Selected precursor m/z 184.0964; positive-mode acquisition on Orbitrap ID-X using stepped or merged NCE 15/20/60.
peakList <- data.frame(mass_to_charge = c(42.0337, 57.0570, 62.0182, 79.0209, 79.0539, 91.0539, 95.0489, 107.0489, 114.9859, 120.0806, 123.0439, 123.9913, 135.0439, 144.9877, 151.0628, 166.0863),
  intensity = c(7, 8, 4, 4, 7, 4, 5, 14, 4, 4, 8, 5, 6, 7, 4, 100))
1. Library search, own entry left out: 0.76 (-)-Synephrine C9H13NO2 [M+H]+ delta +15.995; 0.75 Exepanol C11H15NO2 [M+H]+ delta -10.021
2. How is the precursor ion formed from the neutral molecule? [M+H]+
3. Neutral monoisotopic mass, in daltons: 183.0895
4. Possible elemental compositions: C7H15F2NS (-1.1 ppm), C9H13NO3 (-2.3 ppm), C4H14ClN5O (+2.4 ppm)
5. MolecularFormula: C9H13NO3
6. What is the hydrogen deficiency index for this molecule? 4
7. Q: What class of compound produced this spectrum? Benzenoids / Phenols
8. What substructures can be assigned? phenol, alcohol, secondary amine, benzene ring
9. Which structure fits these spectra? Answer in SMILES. CNCC(O)c1ccc(O)c(O)c1
10. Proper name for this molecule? DL-Adrenaline
11. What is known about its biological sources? Vicia faba, Homo sapiens and 1 more
